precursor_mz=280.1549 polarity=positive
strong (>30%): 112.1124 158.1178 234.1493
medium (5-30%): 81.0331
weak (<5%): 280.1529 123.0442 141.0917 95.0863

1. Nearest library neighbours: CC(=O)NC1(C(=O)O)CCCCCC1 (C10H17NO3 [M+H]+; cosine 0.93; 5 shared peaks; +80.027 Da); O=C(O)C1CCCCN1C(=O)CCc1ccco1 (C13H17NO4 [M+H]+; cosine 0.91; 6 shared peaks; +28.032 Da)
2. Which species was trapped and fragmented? [M+H]+
3. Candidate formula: C15H21NO4
4. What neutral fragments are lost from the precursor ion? CH2O2 (formic acid (or H2O + CO)) to 234.1493
5. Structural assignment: O=C(CCc1ccco1)NC1(C(=O)O)CCCCCC1
6. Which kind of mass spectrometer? Bruker timsTOF Pro 2
7. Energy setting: 20 eV
8. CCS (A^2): 159.9
